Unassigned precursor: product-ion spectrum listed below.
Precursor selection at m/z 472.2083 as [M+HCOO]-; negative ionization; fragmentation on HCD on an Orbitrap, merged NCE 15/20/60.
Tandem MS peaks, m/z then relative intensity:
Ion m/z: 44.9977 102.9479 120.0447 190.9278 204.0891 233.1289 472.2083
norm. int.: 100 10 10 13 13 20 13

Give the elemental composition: C23H29N3O5. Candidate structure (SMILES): CCOc1ccc(N2CC(CNC(=O)NCc3ccc(OC)c(OC)c3)CC2=O)cc1.
